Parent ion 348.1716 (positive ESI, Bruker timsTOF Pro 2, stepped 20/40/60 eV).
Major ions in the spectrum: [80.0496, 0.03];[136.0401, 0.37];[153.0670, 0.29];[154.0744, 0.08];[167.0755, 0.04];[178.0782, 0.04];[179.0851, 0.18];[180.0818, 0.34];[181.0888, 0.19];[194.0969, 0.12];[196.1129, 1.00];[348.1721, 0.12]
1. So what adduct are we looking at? [M+H]+
2. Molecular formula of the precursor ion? C21H22N3O2+
3. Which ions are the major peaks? 196.1129 C14H14N+; 181.0888 C13H11N+; 180.0818 C13H10N+; 153.0670 C7H9N2O2+; 136.0401 C7H6NO2+
4. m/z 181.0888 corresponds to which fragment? C13H11N+
5. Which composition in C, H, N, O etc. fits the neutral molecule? C21H21N3O2
6. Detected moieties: amide; benzene ring; pyridine
7. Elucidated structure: c1cc(CC(NC(=O)c2c[nH]c(C)cc2=O)c2cccnc2)ccc1C
